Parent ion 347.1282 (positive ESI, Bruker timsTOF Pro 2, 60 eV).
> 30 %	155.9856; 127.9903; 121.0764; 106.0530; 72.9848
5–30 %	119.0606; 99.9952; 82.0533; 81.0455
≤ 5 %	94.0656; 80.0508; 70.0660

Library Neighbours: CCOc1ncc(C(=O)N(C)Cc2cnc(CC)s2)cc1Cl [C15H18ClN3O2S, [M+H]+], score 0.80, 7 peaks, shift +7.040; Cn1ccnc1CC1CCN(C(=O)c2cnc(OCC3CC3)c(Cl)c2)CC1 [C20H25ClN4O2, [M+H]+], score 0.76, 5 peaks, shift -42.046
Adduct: [M+H]+
Formula: C17H19ClN4O2
Diagnostic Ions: 70.0660 = pyrrolinium (proline/pyrrolidine immonium)
Groups: amide, pyridine, pyrrolidine, imidazole, aryl chloride
Name: 3-chloro-2-(cyclopropylmethoxy)-5-[2-(1H-imidazol-2-yl)pyrrolidine-1-carbonyl]pyridine
Smiles: O(CC1CC1)c1ncc(C(=O)N2CCCC2c2ncc[nH]2)cc1Cl
